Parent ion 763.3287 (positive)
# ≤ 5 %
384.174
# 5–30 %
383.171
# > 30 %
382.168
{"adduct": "[2M+H]+", "neutral_mass": "381.1601", "formula": "C20H20FN5O2", "precursor_ion": "C40H41F2N10O4+", "fragments": "382.168 C20H21FN5O2+", "instrument": "Bruker timsTOF Pro 2", "collision_energy": "20 eV", "ccs": "254.2"}
